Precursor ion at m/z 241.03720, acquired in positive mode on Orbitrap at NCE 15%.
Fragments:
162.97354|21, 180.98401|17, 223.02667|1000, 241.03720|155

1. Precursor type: [M+H]+
2. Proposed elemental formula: C10H9ClN2O3
3. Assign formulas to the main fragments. 223.02667 C10H8ClN2O2+
4. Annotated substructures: carboxylic acid, urea, benzene ring, aryl chloride
5. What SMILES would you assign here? O=C(O)c1cc(N2CCNC2=O)ccc1Cl
